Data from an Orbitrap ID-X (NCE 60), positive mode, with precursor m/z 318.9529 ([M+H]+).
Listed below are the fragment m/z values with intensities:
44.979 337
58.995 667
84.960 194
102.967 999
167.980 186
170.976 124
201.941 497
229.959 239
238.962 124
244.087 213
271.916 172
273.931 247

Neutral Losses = CH3NO (formamide (or NH3 + CO)) to 273.931
Formula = C11H8Cl2N2OS2
Smiles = c1(Cl)cc(Cl)ccc1-c1csc(SCC(N)=O)n1
